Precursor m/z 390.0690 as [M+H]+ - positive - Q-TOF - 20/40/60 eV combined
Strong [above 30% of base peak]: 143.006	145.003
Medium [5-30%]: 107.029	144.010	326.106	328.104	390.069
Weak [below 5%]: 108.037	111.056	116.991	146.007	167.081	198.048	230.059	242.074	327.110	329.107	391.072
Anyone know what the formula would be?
C15H17ClFN3O4S
Proposed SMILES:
Cc1noc(C2CCC(CNS(=O)(=O)Cc3cc(Cl)ccc3F)O2)n1
